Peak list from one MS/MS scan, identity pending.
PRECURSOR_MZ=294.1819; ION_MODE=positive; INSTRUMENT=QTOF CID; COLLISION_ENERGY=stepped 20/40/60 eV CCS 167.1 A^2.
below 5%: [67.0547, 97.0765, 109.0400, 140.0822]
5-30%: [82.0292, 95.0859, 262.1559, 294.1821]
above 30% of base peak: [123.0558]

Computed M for [M+H]+: 294.1819 - 1.0073 = 293.1746
With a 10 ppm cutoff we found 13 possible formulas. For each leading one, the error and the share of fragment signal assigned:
C15H23N3O3 +2.3 ppm, 100%
C13H28NO4P -3.3 ppm, 93%
C13H20FN7 -6.1 ppm, 92%
C15H23N3O3 explains m/z 97.0765 as C5H9N2+, a fragment for which C13H28NO4P has no subformula.
We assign C15H23N3O3, which fits the MS/MS peaks best (+2.3 ppm; RDBE = 6).
Formulas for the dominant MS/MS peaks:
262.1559 C14H20N3O2+, loss of methanol (CH4O)
123.0558 C6H7N2O+, loss of C9H17NO2
95.0859 C7H11+, loss of C8H13N3O3
82.0292 C4H4NO+, loss of C11H20N2O2
Putative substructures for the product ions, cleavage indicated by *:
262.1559 *C(=O)C1CCCCCC1NC(=O)c1cn(C)nc1C
123.0558 *C(=O)c1cn(C)nc1C
95.0859 *C1CCCCCC1*
It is methyl 2-(1,3-dimethyl-1H-pyrazole-4-amido)cycloheptane-1-carboxylate, C15H23N3O3; SMILES string COC(=O)C1CCCCCC1NC(=O)c1cn(C)nc1C.
